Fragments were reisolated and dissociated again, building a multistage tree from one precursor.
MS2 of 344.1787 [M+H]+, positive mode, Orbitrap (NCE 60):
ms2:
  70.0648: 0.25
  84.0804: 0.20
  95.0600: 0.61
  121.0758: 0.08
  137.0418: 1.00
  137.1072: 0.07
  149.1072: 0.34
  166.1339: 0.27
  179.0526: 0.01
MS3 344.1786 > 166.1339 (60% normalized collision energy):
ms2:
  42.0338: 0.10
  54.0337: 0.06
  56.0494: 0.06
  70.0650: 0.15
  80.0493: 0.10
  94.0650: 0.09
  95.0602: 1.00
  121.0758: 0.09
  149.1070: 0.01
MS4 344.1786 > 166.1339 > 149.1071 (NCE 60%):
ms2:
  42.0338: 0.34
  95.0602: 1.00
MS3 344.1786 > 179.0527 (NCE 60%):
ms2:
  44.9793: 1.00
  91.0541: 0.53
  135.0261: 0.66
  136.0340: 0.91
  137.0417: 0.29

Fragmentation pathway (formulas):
C19H26N3OS+ -(C10H10OS)-> C9H16N3+ -(H3N)-> C9H13N2+
C19H26N3OS+ -(C9H15N3)-> C10H11OS+
1. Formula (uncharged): C19H25N3OS
2. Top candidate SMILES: CSc1ccc(CCC(=O)N2CCCC(c3cnn(C)c3)C2)cc1
